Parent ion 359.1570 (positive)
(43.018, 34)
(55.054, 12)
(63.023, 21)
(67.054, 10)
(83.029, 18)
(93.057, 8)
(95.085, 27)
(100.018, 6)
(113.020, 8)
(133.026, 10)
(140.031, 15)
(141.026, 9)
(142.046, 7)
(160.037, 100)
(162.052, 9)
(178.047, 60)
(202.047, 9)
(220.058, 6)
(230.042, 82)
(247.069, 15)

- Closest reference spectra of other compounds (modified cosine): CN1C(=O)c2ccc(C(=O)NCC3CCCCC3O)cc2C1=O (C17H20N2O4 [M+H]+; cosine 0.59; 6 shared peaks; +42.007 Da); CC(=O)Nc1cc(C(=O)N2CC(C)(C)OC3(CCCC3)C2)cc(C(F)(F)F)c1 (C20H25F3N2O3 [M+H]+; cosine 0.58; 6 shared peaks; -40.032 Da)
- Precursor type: [M+H]+
- Candidate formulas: C17H21F3N2O3 (-2.0 ppm), C25H23Cl (+2.5 ppm), C17H24ClF5 (+2.9 ppm), C18H25F2O3P (-3.4 ppm), C9H24Cl2N10O (-4.0 ppm); 39 CHNOPSFCl formulas within 5 ppm
- Provide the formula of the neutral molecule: C17H21F3N2O3
- Key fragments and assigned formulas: 247.069 C10H10F3N2O2+, 230.042 C10H7F3NO2+, 160.037 C7H5F3N+, 140.031 C7H4F2N+, 95.085 C7H11+, 67.054 C5H7+, 55.054 C4H7+, 43.018 C2H3O+
- Elucidated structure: CC(=O)Nc1cc(C(=O)NC2CCC(CO)CC2)cc(C(F)(F)F)c1
- Instrument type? Orbitrap ID-X, MSn scans merged into one pseudo-MS2
- Collision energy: merged NCE 20/30/40/60
